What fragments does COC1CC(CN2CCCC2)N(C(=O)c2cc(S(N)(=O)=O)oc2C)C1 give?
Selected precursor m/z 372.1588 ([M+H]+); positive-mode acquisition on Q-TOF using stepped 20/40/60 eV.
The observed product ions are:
large [> 30 %]: [188.002 [C6H6NO4S+] / 301.086 [C12H17N2O5S+] / 372.160 [C16H26N3O5S+]]
medium [5–30 %]: [201.034]
small [≤ 5 %]: [128.964 [C4HO3S+]]
